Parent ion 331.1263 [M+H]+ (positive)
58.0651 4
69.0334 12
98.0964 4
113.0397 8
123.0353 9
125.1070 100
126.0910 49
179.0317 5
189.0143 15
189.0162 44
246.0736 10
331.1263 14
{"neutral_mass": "330.1191", "formula": "C15H17F3N2O3", "groups": "amide, lactam, benzene ring, trifluoromethyl", "smiles": "CC(CN1CCCC1=O)NC(=O)c1ccc(OC(F)(F)F)cc1", "instrument": "Orbitrap ID-X", "collision_energy": "NCE 20/30/60 merged"}
